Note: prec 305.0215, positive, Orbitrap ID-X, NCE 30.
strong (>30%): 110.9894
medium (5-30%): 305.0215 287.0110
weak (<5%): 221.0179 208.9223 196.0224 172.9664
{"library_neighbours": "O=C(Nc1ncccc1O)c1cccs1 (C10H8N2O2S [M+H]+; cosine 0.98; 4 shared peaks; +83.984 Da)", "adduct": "[M+H]+", "candidate_formulas": "C14H9FN2OS2 (+0.6 ppm), C11H10F2N2O2S2 (-3.1 ppm), C8H12Cl2F2N4S (+4.8 ppm); 41 CHNOPSFCl formulas within 5 ppm", "formula": "C14H9FN2OS2", "precursor_ion": "C14H10FN2OS2+", "fragments": "287.0110 C14H8FN2S2+; 110.9894 C5H3OS+", "smiles": "O=C(Nc1nc(-c2ccc(F)cc2)cs1)c1cccs1"}
